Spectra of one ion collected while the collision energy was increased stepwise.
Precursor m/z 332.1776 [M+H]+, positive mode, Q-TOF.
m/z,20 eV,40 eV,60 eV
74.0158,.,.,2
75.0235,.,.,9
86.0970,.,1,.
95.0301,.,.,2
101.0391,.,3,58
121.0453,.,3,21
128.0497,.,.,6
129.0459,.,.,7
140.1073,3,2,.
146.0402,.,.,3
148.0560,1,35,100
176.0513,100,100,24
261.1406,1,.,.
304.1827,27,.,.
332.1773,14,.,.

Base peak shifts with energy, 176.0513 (C10H7FNO+) first, then 148.0560 (C9H7FN+) at the top of the ramp.
fragments	304.1827 C17H23FN3O+, 176.0513 C10H7FNO+, 148.0560 C9H7FN+, 121.0453 C8H6F+
formula	C18H22FN3O2
smiles	CCCC1(C)C(=O)NCCN1Cc1ccc(-c2ncco2)cc1F
